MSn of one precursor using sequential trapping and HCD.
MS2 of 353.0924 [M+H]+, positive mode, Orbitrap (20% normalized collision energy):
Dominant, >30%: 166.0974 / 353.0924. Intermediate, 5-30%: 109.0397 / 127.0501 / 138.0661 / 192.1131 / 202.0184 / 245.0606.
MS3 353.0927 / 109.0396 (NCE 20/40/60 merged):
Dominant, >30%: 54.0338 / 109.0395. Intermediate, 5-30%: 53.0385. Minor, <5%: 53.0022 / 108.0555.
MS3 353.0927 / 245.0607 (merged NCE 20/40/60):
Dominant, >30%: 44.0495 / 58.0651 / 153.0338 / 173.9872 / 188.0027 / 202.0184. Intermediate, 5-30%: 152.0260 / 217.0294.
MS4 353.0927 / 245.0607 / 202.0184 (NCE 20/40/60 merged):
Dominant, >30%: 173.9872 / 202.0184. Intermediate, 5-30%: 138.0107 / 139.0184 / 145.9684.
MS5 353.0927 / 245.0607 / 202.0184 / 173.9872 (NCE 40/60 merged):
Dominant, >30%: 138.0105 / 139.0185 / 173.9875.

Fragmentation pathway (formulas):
C16H19Cl2N4O+, minus C11H14Cl2N2 gives C5H5N2O+
C16H19Cl2N4O+, minus C5H4N2O gives C11H15Cl2N2+, minus C2H5N gives C9H10Cl2N+, minus C2H4 gives C7H6Cl2N+
{"formula": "C16H18Cl2N4O", "smiles": "Cc1cc(C(=O)N2CCCN(c3ccc(Cl)c(Cl)c3)CC2)n[nH]1", "name": "1-(3,4-dichlorophenyl)-4-(3-methyl-1H-pyrazole-5-carbonyl)-1,4-diazepane"}
